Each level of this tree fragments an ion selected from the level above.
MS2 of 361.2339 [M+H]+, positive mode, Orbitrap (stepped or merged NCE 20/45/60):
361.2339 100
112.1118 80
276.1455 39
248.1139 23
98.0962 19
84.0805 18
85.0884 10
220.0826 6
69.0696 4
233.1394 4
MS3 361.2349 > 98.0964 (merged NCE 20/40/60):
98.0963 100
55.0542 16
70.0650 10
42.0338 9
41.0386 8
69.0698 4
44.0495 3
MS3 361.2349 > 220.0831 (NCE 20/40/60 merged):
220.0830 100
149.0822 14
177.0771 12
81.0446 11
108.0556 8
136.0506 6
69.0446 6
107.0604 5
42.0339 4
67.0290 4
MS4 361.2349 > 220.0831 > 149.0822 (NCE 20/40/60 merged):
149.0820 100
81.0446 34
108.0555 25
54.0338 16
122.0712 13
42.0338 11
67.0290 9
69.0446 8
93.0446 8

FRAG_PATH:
C18H29N6O2+ -(C12H17N5O2)-> C6H12N+
C18H29N6O2+ -(C9H19N)-> C9H10N5O2+ -(C2HNO2)-> C7H9N4+
Give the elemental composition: C18H28N6O2. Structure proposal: C1CCCN(c2nc3c(c(=O)[nH]c(=O)n3C)n2CCN2CCCCC2)C1.
